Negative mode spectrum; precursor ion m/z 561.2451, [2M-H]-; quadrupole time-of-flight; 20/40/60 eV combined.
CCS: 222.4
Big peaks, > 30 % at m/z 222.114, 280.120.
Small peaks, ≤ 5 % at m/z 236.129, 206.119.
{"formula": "C14H19NO5", "fragments": "280.120 C14H18NO5-, 222.114 C12H16NO3-", "groups": "carboxylic acid, amide, benzene ring", "smiles": "Cc1cc(OCC(=O)O)ccc1NC(=O)COC(C)C", "name": "2-{3-methyl-4-[2-(propan-2-yloxy)acetamido]phenoxy}acetic acid"}
